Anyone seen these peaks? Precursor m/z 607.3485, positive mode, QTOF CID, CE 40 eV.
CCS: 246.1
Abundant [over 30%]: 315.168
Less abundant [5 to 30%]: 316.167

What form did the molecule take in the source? [2M+Na]+. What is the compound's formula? C16H24N2O3. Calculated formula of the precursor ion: C32H48N4NaO6+.
